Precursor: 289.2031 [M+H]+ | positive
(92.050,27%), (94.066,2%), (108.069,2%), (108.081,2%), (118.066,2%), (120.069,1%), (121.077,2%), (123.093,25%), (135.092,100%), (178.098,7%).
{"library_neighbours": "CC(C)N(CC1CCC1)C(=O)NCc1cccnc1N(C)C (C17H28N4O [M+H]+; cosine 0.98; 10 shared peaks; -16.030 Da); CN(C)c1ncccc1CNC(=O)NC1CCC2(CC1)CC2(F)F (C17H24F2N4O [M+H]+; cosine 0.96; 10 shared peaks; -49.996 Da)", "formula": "C16H24N4O", "smiles": "CN(C)c1ncccc1CNC(=O)NC1CC2CCC1C2", "instrument": "Bruker timsTOF Pro 2", "collision_energy": "40 eV", "ccs": "173.3"}
